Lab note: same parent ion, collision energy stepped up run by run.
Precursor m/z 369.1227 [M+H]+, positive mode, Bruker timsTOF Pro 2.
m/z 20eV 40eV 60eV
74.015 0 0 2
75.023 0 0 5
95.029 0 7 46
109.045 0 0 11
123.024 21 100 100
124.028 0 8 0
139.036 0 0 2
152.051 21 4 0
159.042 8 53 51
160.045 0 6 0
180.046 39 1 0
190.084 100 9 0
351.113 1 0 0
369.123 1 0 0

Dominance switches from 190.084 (C9H11F3N+) to 123.024 (C7H4FO+) across the collision energy range.
1. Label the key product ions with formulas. 190.084 C9H11F3N+, 180.046 C9H7FNO2+, 159.042 C8H6F3+, 152.051 C8H7FNO+, 123.024 C7H4FO+, 109.045 C7H6F+, 95.029 C6H4F+
2. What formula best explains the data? C18H16F4N2O2
3. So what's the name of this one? 2-[(4-fluorophenyl)formamido]-N-methyl-N-{[4-(trifluoromethyl)phenyl]methyl}acetamide
4. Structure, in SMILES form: CN(Cc1ccc(C(F)(F)F)cc1)C(=O)CNC(=O)c1ccc(F)cc1
